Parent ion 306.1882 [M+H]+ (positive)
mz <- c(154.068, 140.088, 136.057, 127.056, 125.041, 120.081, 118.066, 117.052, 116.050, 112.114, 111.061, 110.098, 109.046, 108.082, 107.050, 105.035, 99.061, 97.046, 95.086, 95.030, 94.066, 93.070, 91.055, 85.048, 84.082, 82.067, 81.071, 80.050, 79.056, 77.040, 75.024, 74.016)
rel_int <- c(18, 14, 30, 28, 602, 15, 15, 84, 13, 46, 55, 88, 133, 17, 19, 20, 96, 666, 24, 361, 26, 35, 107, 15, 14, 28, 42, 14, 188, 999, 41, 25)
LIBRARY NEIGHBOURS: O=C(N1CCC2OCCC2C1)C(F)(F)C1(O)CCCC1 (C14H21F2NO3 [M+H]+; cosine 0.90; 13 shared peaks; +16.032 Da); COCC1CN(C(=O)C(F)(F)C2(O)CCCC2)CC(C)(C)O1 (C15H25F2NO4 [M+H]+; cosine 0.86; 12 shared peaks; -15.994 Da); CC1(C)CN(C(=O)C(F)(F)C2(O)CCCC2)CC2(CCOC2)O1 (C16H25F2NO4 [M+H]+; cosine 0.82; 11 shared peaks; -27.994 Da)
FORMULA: C15H25F2NO3
FRAGMENTS: 117.052 C6H7F2+, 110.098 C7H12N+, 109.046 C4H7F2O+, 99.061 C6H8F+, 95.030 C3H5F2O+
SMILES: C1CCC(O)(C(F)(F)C(=O)N2CCCCC(COC)C2)C1
INSTRUMENT: Bruker timsTOF Pro 2
COLLISION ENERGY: 60 eV
CCS: 164.7
